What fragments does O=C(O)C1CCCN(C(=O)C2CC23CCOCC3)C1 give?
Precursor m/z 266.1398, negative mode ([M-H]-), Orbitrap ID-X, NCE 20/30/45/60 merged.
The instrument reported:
MZ | RA (%)
266.1390 | 100
222.1493 | 19
154.0868 | 2
124.0762 | 13
93.0704 | 8
81.0705 | 7
41.9981 | 5
